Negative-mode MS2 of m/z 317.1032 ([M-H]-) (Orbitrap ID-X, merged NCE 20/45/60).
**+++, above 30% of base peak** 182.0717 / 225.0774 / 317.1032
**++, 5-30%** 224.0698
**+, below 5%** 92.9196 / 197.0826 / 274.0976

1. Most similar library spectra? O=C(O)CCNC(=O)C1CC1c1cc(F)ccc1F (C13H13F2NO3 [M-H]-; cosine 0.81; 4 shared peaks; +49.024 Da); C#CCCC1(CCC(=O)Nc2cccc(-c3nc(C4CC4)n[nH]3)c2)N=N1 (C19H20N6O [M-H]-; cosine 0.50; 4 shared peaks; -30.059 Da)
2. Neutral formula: C18H14N4O2
3. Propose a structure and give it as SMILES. c1(-c2cccc(N)c2)cc2c(Oc3cccc(O)c3)ncnc2[nH]1
